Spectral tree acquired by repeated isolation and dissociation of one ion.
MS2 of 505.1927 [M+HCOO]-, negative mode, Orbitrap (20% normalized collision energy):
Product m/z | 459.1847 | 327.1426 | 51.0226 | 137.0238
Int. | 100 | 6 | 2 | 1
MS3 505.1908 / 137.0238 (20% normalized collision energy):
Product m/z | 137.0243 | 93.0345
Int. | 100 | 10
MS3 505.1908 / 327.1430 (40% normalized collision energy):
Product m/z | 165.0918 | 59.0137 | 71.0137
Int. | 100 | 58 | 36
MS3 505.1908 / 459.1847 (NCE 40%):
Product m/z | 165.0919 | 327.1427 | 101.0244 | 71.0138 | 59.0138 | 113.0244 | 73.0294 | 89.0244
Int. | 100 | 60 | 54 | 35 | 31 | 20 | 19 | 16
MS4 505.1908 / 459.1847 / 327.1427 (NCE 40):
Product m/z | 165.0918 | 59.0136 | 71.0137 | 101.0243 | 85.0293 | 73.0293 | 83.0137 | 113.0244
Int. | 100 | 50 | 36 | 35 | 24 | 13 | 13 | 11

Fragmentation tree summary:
C22H33O13-, minus C15H28O10 gives C7H5O3-
C22H33O13-, minus C6H10O6 gives C16H23O7-
C22H33O13-, minus CH2O2 gives C21H31O11-, minus C5H8O4 gives C16H23O7-
Formula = C21H32O11
Class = Fatty Acyls / Fatty acyl glycosides
Np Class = Shikimates and Phenylpropanoids > Phenylethanoids (C6-C2) > Phenylethanoids
Smiles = CC(CCc1ccc(O)cc1)OC1OC(COC2OCC(O)(CO)C2O)C(O)C(O)C1O
